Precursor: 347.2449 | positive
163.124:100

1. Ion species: [M+H]+
2. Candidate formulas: C19H30N4O2 (+2.2 ppm), C17H35N2O3P (-2.6 ppm), C12H27FN10O (+6.6 ppm), C19H35FO2S (+9.9 ppm); 18 CHNOPSFCl formulas within 10 ppm
3. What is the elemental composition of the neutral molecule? C19H30N4O2
4. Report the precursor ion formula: C19H31N4O2+
5. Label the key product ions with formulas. 163.124 C10H15N2+
6. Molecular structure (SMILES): Cn1cc(CN2CCN(C(=O)C3CCCO3)CC2)c(C2CCCC2)n1
7. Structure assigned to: 1-[(3-cyclopentyl-1-methyl-1H-pyrazol-4-yl)methyl]-4-(oxolane-2-carbonyl)piperazine
8. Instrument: Bruker timsTOF Pro 2
9. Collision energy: 20 eV
10. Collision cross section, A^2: 191.3
